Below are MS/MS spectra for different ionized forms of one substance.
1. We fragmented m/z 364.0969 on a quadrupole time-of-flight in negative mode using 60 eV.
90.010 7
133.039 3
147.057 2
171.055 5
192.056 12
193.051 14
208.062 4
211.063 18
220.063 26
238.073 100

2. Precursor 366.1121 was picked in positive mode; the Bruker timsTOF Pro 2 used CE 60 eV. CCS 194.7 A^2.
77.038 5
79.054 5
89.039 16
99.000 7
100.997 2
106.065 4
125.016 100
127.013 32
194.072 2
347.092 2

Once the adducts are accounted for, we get 365.1042 from 364.0969 as [M-H]-, 365.1048 from 366.1121 as [M+H]+.
Formula: C19H16ClN5O. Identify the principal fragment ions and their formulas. from the [M-H]- precursor, 238.073 C12H8N5O-, 220.063 C12H6N5-, 208.062 C11H6N5-, 193.051 C11H5N4-, 192.056 C12H6N3-. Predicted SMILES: c1(Nc2ncnc3c2cnn3Cc2cccc(Cl)c2)cccc(CO)c1.
